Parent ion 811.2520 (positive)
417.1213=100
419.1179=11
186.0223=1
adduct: [2M+Na]+
formula: C17H22N4O5S
rdbe: 9
instrument: Bruker timsTOF Pro 2
collision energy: 60 eV
ccs: 281.9
